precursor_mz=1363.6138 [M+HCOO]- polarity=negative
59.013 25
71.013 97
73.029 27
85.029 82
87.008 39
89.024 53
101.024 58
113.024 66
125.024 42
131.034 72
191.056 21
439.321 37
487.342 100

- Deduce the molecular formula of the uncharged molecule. C63H98O29
- What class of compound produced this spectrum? Lipids and lipid-like molecules / Prenol lipids
- Classification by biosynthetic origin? Terpenoids / Triterpenoids / Oleanane triterpenoids
- Structural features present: carboxylic acid; ester; alcohol; glycoside
- Deduced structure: CC1OC(OC2C(OC(=O)C34C=CC5(C)C(=CCC6C7(C)CC(O)C(OC8OC(CO)C(O)C(O)C8OC8OCC(OC(=O)CC(C)(O)CC(=O)O)C(O)C8O)C(C)(C)C7CCC65C)C3CC(C)(C)CC4)OCC(O)C2OC2OCC(O)C(O)C2O)C(O)C(O)C1O
- Annotated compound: Tubeimoside 1
- What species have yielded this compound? Bolbostemma paniculatum
- Which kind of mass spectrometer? Orbitrap ID-X
- Energy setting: 60% (normalized)
